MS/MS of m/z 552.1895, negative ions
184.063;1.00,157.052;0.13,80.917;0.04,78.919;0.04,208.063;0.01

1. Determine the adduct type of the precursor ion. [M-H]-
2. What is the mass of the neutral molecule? 553.1962
3. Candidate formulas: C26H23F4N9O (+1.1 ppm), C14H33ClF5N9O4S (-3.1 ppm), C29H31NO10 (+3.6 ppm), C23H29F6N5O2S (+3.9 ppm); 230 CHNOPSFCl formulas within 5 ppm
4. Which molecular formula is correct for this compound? C26H23F4N9O
5. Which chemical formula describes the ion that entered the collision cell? C26H22F4N9O-
6. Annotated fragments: 184.063 C9H6N5-; 157.052 C8H5N4-
7. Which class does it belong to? Organoheterocyclic compounds > Pyridines and derivatives > Pyridinecarboxylic acids and derivatives
8. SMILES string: N#CCC1(n2cc(-c3ncnc4[nH]ccc34)cn2)CN(C2CCN(C(=O)c3ccnc(C(F)(F)F)c3F)CC2)C1
9. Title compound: Itacitinib
10. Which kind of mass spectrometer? Orbitrap ID-X
11. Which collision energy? NCE 45%
